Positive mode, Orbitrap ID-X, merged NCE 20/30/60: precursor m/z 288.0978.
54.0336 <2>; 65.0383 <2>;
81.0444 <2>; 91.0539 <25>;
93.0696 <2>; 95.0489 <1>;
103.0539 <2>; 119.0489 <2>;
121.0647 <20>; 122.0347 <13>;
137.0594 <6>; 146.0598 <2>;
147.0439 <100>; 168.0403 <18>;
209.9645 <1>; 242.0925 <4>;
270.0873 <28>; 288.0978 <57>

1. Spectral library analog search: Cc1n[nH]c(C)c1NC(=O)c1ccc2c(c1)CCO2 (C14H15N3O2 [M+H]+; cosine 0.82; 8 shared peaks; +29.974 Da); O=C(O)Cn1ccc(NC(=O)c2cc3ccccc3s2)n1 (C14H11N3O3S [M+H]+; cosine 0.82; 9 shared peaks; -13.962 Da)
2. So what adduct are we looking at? [M+H]+
3. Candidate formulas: C14H13N3O4 (-0.3 ppm), C11H17ClF3NO2 (+1.9 ppm), C14H19ClFNS (-1.9 ppm), C11H14FN3O5 (-4.3 ppm); 17 CHNOPSFCl formulas within 5 ppm
4. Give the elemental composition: C14H13N3O4
5. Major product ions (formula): 270.0873 C14H12N3O3+; 168.0403 C6H6N3O3+; 147.0439 C9H7O2+; 121.0647 C8H9O+; 91.0539 C7H7+
6. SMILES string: C(C(=O)O)n1ccc(NC(=O)c2ccc3c(c2)CCO3)n1
